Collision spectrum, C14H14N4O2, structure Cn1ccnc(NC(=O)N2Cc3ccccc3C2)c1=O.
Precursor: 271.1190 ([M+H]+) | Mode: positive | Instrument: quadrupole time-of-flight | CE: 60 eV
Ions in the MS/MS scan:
big peaks, over 30%:
91.0543 [C7H7+], 117.0576 [C8H7N+]
mid-size peaks, 5 to 30%:
118.0646 [C8H8N+], 109.0396 [C5H5N2O+], 119.0497, 128.0498 [C9H6N+], 146.0597 [C9H8NO+], 65.0387, 93.0703 [C7H9+], 77.0389 [C6H5+], 152.0455 [C6H6N3O2+]
small peaks, up to 5%:
120.0806 [C8H10N+]
Collision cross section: 160.5
